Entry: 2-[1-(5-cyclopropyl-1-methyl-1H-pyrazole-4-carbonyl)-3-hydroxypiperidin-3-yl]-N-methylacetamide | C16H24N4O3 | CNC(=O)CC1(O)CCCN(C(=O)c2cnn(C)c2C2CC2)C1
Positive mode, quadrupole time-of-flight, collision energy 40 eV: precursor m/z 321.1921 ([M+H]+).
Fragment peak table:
m/e  intensity  Ion
80.0495  7  C5H6N+
93.0570  3  C6H7N+
94.0652  10  C6H8N+
96.0810  14  C6H10N+
105.0449  4  C6H5N2+
106.0521  3
121.0763  100  C7H9N2+
149.0715  58  C8H9N2O+
155.1182  2  C8H15N2O+
CCS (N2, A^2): 173.2
